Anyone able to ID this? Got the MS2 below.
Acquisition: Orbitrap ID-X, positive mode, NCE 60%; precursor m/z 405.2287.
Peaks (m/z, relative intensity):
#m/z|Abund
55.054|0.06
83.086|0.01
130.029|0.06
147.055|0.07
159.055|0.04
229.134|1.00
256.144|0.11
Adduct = [M+H]+
Neutral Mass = 404.2212
Precursor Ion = C24H29N4O2+
Fragments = 256.144 C15H18N3O+, 159.055 C9H7N2O+, 147.055 C8H7N2O+, 130.029 C8H4NO+, 55.054 C4H7+
Formula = C24H28N4O2
Rdbe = 13
Groups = amide; aniline nitrogen; benzene ring
Smiles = Cc1ccc(NC(=O)Cn2nc(N3CCCCCC3)c3ccccc3c2=O)c(C)c1
Name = 2-[4-(AZEPAN-1-YL)-1-OXO-1,2-DIHYDROPHTHALAZIN-2-YL]-N-(2,4-DIMETHYLPHENYL)ACETAMIDE
